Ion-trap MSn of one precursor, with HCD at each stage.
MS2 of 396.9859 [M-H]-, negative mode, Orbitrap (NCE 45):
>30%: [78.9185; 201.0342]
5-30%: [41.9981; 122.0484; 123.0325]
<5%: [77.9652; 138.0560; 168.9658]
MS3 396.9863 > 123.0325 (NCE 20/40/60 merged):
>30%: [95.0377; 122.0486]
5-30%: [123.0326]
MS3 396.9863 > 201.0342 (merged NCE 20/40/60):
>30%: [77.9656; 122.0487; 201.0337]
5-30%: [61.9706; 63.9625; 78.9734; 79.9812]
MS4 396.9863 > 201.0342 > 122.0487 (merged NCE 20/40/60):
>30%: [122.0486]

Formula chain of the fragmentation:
C15H14BrN2O4S- -(C8H5BrO)-> C7H9N2O3S-
Q: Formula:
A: C15H15BrN2O4S
Q: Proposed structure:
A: COc1ncc(C)cc1S(=O)(=O)NC(=O)Cc1ccc(Br)cc1
